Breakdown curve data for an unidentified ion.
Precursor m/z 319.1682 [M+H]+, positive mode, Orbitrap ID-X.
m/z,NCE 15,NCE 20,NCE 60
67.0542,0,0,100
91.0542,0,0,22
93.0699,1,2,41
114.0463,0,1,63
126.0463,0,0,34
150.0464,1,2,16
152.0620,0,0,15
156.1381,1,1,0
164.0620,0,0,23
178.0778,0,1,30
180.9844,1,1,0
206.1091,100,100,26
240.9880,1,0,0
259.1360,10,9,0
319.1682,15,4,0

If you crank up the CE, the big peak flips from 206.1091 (C11H13FN3+) to 67.0542 (C5H7+).
Which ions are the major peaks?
206.1091 C11H13FN3+; 178.0778 C9H9FN3+; 164.0620 C8H7FN3+; 152.0620 C7H7FN3+; 150.0464 C7H5FN3+; 126.0463 C5H5FN3+; 114.0463 C4H5FN3+; 93.0699 C7H9+
Molecular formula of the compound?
C15H19FN6O
Enter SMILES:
COCc1cn(C2CC3CCC(C2)N3c2ncc(F)cn2)nn1
